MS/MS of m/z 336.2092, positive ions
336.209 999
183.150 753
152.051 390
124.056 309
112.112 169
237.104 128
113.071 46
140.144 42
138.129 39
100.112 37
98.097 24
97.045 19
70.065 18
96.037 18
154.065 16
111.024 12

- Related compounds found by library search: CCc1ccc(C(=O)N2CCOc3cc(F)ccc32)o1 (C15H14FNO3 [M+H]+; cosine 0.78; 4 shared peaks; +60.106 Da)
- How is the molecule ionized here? [M+H]+
- Calculate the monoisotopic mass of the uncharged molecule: 335.2009
- Which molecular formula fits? C18H26FN3O2
- Give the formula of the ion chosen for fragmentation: C18H27FN3O2+
- Assign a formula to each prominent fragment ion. 237.104 C12H14FN2O2+; 183.150 C10H19N2O+; 152.051 C8H7FNO+; 124.056 C7H7FN+; 112.112 C7H14N+
- Predicted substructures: amide; tertiary amine; benzene ring; piperidine; aryl fluoride
- SMILES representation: CC1CCN(CCCNC(=O)C(=O)N(C)c2ccc(F)cc2)CC1
- Identity: N'-(4-fluorophenyl)-N'-methyl-N-[3-(4-methylpiperidin-1-yl)propyl]ethanediamide
- Instrument: Bruker timsTOF Pro 2
- Energy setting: 20/40/60 eV combined
- Collision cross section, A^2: 174.9
